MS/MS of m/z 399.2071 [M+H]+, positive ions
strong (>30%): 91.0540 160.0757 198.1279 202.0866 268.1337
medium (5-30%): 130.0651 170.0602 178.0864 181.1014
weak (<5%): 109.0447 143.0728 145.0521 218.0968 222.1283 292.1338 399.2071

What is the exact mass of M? 398.1994. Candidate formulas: C26H26N2O2 (+1.0 ppm), C16H24F2N8O2 (+2.0 ppm), C10H26F4N8O4 (-3.7 ppm); 42 CHNOPSFCl formulas within 5 ppm. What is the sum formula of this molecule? C26H26N2O2. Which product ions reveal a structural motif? 130.0651 = indolylmethyl (quinolinium), 91.0540 = benzyl/tropylium. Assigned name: TRPM8 antagonist 2. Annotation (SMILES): COC(=O)C(Cc1c[nH]c2ccccc12)N(Cc1ccccc1)Cc1ccccc1. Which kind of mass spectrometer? Orbitrap ID-X. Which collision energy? stepped or merged NCE 20/30/60.
